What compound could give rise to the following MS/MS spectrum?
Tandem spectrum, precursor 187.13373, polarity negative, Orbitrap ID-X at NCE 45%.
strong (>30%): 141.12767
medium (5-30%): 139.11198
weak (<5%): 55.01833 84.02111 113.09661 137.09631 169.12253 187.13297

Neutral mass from [M-H]-: 187.13373 + 1.0073 = 188.1410 Da.
Formula: C10H20O3 | error -1.3 ppm | RDBE 1 | only hit within 5 ppm
Assigned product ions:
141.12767 C9H17O-, loss of formic acid (or H2O + CO) (CH2O2)
139.11198 C9H15O-, loss of CH4O2
55.01833 C3H3O-, loss of C7H16O2
Annotation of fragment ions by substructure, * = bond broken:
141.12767 *C(O)CCCCCCCC
55.01833 *CCC(*)O
Which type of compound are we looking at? Organic acids and derivatives > Hydroxy acids and derivatives
This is hydroxydecanoic acid (C10H20O3): CCCCCCCCC(O)C(=O)O
